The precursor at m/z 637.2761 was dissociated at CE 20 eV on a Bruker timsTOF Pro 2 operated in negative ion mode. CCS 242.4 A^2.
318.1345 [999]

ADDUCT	[2M-H]-
FORMULA	C17H21NO5
FRAGMENTS	318.1345 C17H20NO5-
